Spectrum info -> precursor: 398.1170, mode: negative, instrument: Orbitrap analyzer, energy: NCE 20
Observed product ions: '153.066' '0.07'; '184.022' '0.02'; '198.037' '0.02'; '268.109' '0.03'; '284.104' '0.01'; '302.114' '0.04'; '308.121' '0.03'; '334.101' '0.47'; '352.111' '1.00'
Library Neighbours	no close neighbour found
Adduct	[M+HCOO]-
Neutral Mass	353.1187
Formula	C16H17F2N3O4
Smiles	NC(=O)C1(NC(=O)CN2C(=O)C(F)(F)Oc3ccccc32)CCCC1
